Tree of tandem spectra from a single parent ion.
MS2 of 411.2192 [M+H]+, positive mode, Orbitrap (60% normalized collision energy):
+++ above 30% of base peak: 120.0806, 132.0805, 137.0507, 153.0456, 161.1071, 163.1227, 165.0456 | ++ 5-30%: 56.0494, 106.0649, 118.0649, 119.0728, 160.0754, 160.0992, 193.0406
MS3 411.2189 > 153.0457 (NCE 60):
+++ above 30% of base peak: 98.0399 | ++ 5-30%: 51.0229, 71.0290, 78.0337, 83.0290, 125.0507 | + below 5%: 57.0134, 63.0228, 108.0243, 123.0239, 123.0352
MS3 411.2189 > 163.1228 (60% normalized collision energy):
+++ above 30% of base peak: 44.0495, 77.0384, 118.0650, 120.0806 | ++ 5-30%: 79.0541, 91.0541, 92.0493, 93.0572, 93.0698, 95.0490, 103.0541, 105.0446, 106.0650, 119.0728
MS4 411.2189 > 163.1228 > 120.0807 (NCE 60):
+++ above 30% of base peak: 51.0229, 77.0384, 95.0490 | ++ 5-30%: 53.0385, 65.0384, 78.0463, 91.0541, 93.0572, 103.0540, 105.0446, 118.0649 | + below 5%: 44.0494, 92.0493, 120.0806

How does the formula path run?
C23H28FN4O2+ -(C16H22N2O)-> C7H6FN2O+
C23H28FN4O2+ -(C13H13FN2O2)-> C10H15N2+ -(C2H5N)-> C8H10N+
{"formula": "C23H27FN4O2", "smiles": "CC(C)(C)n1c(=O)c2ccc(F)cc2n1CC(=O)N1CCN(c2ccccc2)CC1", "name": "2-TERT-BUTYL-6-FLUORO-1-[2-OXO-2-(4-PHENYLPIPERAZIN-1-YL)ETHYL]-2,3-DIHYDRO-1H-INDAZOL-3-ONE"}
